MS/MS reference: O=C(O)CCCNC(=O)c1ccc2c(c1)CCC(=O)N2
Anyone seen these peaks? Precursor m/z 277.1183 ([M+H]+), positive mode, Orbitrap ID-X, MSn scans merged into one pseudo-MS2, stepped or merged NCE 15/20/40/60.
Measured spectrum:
strong (>30%): 118.0649 174.0550
medium (5-30%): 65.0385 77.0385 86.0599 91.0541 95.0491 104.0493 117.0572 146.0599 164.0704
weak (<5%): 89.0385 90.0463 277.1186
